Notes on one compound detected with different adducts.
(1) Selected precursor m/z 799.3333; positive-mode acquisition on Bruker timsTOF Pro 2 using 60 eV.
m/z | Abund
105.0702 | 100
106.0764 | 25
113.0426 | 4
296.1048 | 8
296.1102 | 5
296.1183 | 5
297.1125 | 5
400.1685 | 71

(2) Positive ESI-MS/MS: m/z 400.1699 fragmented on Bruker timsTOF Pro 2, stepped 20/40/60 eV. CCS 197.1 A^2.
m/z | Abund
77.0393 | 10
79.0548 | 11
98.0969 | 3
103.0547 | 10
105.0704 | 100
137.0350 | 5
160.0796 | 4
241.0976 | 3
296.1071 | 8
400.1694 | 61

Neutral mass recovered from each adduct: 399.1630 from 799.3333 as [2M+H]+; 399.1626 from 400.1699 as [M+H]+.
Formula: C21H25N3O3S
Fragments: from the [M+H]+ precursor, 137.0350 C6H5N2O2+; 105.0704 C8H9+; 103.0547 C8H7+; 79.0548 C6H7+; 77.0393 C6H5+
Smiles: O=C(Nc1ccc(OCCc2ccccc2)nc1)N1CCC2CCC(C1)S2=O
